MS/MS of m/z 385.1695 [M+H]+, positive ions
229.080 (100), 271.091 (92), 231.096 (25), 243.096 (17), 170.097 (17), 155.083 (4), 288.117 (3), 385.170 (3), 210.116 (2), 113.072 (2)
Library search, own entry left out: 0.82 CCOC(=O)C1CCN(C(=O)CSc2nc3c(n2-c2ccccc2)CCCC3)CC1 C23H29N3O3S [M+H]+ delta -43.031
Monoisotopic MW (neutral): 384.1620
Which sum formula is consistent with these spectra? C20H24N4O2S
Precursor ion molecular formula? C20H25N4O2S+
Total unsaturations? 11
Molecular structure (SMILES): O=C(CSc1nc2c(n1-c1ccccc1)CCCC2)NC1CCCNC1=O
Which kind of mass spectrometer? Bruker timsTOF Pro 2
Which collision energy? 40 eV
Collision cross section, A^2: 190.0
